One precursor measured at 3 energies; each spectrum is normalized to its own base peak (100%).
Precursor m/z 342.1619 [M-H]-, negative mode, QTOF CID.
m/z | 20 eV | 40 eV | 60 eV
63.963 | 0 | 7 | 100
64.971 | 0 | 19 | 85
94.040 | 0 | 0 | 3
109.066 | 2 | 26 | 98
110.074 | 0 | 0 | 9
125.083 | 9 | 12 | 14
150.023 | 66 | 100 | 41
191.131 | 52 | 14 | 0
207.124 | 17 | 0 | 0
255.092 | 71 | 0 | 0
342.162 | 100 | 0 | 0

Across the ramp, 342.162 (C14H24N5O3S-) is the base peak at the low end and 63.963 (O2S-) at the high end.
Question: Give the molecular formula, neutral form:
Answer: C14H25N5O3S
Question: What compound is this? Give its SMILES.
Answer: CCc1nc(CN2CCCC(S(=O)(=O)N3CCOCC3)C2)n[nH]1
Question: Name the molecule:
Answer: 4-({1-[(5-ethyl-1H-1,2,4-triazol-3-yl)methyl]piperidin-3-yl}sulfonyl)morpholine
